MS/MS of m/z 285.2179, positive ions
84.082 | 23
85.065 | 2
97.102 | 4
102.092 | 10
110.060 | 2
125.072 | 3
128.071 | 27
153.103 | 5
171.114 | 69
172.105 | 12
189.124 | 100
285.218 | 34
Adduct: [M+H]+
Neutral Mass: 284.2100
Candidate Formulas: C15H28N2O3 (+2.2 ppm), C13H25FN6 (-6.5 ppm), C15H28F4 (-7.4 ppm), C8H25FN8O2 (+7.6 ppm)
Formula: C15H28N2O3
Precursor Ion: C15H29N2O3+
Groups: alcohol, urea, piperidine
Smiles: CC1CCCCC1OCCNC(=O)N1CCCC(O)C1
Instrument: Bruker timsTOF Pro 2
Collision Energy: 20/40/60 eV combined
Ccs: 168.3
